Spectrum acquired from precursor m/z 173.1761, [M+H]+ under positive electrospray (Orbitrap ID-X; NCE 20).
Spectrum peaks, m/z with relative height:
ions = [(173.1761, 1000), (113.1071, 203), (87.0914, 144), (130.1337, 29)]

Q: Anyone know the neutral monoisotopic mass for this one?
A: 172.1688
Q: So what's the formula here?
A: C8H20N4
Q: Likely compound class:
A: Organonitrogen compounds / Amines
Q: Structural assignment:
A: C1CNCCNCCNCCN1
Q: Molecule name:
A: Cyclen
